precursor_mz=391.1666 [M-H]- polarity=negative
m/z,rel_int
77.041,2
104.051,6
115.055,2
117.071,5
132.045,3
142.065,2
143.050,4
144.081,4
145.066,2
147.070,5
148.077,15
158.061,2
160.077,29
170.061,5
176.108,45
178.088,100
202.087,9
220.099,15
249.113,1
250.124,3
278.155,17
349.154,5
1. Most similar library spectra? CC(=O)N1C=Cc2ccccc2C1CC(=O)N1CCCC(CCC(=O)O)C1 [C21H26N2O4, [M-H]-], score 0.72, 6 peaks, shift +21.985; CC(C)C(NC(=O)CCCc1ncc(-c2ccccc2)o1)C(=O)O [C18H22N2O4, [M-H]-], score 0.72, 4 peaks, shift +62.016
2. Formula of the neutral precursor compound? C23H24N2O4
3. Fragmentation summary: 278.155 C19H20NO-, 178.088 C10H12NO2-, 176.108 C11H14NO-, 160.077 C10H10NO-, 148.077 C9H10NO-
4. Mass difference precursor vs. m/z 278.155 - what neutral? C4H3NO3
5. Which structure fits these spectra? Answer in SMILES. CC(=O)N1C=Cc2ccccc2C1CC(=O)NC(CCC(=O)O)c1ccccc1
6. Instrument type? Bruker timsTOF Pro 2
7. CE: 40 eV
8. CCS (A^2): 194.9
